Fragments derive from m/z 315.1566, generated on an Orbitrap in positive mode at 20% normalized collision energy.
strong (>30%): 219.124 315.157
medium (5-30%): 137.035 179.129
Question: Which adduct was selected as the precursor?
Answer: [M+H]+
Question: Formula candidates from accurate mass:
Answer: C15H18N6O2 (+0.6 ppm), C13H27ClO6 (-0.9 ppm), C12H27FN2O2S2 (-1.5 ppm), C14H28ClFO2S (+3.4 ppm), C14H22N2O6 (+4.9 ppm); 20 CHNOPSFCl formulas within 5 ppm
Question: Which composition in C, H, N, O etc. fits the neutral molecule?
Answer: C15H18N6O2
Question: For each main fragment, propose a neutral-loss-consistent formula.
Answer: 219.124 C11H15N4O+, 179.129 C9H15N4+, 137.035 C6H5N2O2+
Question: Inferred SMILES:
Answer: O=C(COc1ncccn1)NCc1nccc(N2CCCC2)n1
